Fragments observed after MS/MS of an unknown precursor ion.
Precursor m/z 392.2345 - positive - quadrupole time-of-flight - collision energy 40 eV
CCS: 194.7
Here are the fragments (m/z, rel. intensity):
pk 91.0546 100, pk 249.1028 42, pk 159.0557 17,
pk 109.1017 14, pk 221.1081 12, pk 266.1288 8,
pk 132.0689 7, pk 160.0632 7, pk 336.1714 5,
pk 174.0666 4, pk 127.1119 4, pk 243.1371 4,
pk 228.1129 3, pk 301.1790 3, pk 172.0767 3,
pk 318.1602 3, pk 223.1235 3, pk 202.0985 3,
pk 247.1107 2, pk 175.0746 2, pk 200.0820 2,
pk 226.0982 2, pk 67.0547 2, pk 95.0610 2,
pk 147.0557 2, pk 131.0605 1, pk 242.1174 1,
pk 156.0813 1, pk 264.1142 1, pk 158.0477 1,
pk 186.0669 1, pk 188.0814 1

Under [M+H]+, neutral M equals 392.2345 - 1.0073 = 391.2272 Da.
We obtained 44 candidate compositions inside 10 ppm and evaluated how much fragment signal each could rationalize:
C15H31FN7O2P +2.9 ppm, 84%
C24H29N3O2 +3.2 ppm, 99%
C14H27F2N9O2 +4.2 ppm, 86%
C19H30ClN7 +5.4 ppm, 85%
C17H26FN9O +7.1 ppm, 74%
Going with C24H29N3O2 here - most fragments fit it, +3.2 ppm off, RDBE 12.
Interpretation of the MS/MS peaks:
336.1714 C20H22N3O2+, loss of C4H8
266.1288 C16H16N3O+, loss of C8H14O
249.1028 C16H13N2O+, loss of C8H17NO
174.0666 C9H8N3O+, loss of C15H22O
160.0632 C9H8N2O+, loss of C15H22NO
159.0557 C9H7N2O+, loss of C15H23NO
132.0689 C8H8N2+, loss of C16H22NO2
109.1017 C8H13+, loss of C16H17N3O2
91.0546 C7H7+, loss of C17H23N3O2; benzyl/tropylium
Cleaved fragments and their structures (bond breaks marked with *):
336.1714 *OC(C)(C)C(*)N(Cc1ccccc1)Cc1cc(=O)n2ccccc2n1
266.1288 *N(Cc1ccccc1)Cc1cc(=O)n2ccccc2n1
174.0666 *N(*)Cc1cc(=O)n2ccccc2n1
160.0632 *Cc1cc(=O)n2ccccc2n1
The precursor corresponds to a C24H29N3O2 species with structure CC1(C)CC(N(Cc2ccccc2)Cc2cc(=O)n3ccccc3n2)C(C)(C)O1.
